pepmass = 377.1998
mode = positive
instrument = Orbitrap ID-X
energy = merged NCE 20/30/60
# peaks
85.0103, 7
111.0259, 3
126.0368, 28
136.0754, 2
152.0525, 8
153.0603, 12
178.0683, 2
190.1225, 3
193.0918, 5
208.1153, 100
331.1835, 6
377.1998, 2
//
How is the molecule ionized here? [M+H]+
Neutral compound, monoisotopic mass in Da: 376.1933
Parent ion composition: C19H29N4O2S+
Q: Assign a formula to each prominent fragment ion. 208.1153 C12H18NS+, 193.0918 C11H15NS+, 153.0603 C8H11NS+, 152.0525 C8H10NS+, 126.0368 C6H8NS+
Propose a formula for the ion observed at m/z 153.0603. C8H11NS+
Interpret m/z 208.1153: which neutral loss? C7H11N3O2
MolecularFormula: C19H28N4O2S
Total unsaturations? 8
Substructures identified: alcohol; thiazole
Compound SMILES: CC1(C)Cc2nc(Cn3cc(C4(O)CCOCC4)nn3)sc2C(C)(C)C1
Which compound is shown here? 4-{1-[(5,5,7,7-tetramethyl-4,5,6,7-tetrahydro-1,3-benzothiazol-2-yl)methyl]-1H-1,2,3-triazol-4-yl}oxan-4-ol
